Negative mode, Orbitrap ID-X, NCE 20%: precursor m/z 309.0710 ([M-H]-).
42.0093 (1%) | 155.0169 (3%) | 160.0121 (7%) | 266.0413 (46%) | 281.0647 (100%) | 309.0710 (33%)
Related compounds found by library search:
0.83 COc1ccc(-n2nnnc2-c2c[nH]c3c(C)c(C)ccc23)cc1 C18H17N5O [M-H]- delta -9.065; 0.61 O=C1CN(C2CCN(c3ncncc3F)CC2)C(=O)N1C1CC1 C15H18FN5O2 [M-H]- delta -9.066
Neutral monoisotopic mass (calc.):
310.0790
Deduce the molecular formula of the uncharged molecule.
C12H9F3N6O
What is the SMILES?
c1(C(F)(F)F)[nH]ncc1-c1nnnn1-c1ccc(OC)cc1
